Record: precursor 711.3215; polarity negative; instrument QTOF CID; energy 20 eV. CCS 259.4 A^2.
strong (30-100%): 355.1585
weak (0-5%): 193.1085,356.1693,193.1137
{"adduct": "[2M-H]-", "neutral_mass": "356.1649", "precursor_ion": "C38H41F2N8O4-", "formula": "C19H21FN4O2", "smiles": "NC(=O)c1cn[nH]c1C1CCCCN1C(=O)CC=Cc1cccc(F)c1"}
